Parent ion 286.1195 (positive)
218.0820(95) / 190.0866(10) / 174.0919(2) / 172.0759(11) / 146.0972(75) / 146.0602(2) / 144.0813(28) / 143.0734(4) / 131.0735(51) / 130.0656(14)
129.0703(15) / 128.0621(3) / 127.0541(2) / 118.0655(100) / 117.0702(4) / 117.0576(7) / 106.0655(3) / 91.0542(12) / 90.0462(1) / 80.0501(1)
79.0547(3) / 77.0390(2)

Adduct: [M+H]+
Candidate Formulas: C10H18F3N3OS (-0.2 ppm), C9H21Cl2N5O (-0.3 ppm), C7H17ClFN7O2 (+2.1 ppm), C12H22ClF2NS (-2.6 ppm), C15H15N3O3 (+3.1 ppm); 28 CHNOPSFCl formulas within 10 ppm
Formula: C15H15N3O3
Smiles: O=C(O)C1CC(=O)N(c2cccc(Cn3cccn3)c2)C1
Instrument: Bruker timsTOF Pro 2
Collision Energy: 40 eV
Ccs: 162.5
